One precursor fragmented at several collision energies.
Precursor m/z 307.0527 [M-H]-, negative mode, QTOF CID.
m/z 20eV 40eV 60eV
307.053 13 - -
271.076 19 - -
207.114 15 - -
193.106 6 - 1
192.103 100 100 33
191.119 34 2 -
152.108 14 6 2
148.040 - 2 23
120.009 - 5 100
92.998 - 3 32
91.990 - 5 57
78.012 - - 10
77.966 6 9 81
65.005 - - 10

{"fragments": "271.076 C11H15N2O4S-, 192.103 C11H14NO2-, 148.040 C8H6NO2-, 92.998 C5HO2-, 77.966 NO2S-", "formula": "C11H17ClN2O4S", "smiles": "S(N)(=O)(=O)c1cc(C(=O)N(CC)CCCC)oc1Cl"}
